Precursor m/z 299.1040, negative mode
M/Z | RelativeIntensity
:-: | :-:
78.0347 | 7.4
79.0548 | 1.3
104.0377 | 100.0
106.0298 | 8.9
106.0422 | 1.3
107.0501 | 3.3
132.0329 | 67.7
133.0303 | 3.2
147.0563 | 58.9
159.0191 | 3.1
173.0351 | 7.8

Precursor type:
[M-H]-
Formula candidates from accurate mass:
C16H16N2O4 (+0.9 ppm), C12H23F2O2PS (-3.9 ppm), C15H21ClO4 (-5.2 ppm), C11H16F4N2O3 (+5.2 ppm), C10H18F2N2O6 (-6.7 ppm); 43 CHNOPSFCl formulas within 10 ppm
So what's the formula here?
C16H16N2O4
Major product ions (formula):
173.0351 C9H5N2O2-; 147.0563 C8H7N2O-; 133.0303 C8H5O2-; 132.0329 C7H4N2O-; 107.0501 C7H7O-; 106.0298 C6H4NO-; 104.0377 C6H4N2-; 78.0347 C5H4N-
Functional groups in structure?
carboxylic acid; amide; benzene ring
Elucidated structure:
Cc1nc2cc(NC(=O)C3CC=CCC3C(=O)O)ccc2o1
Which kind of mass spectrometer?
Bruker timsTOF Pro 2
Which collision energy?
60 eV
Collision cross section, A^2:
174.5
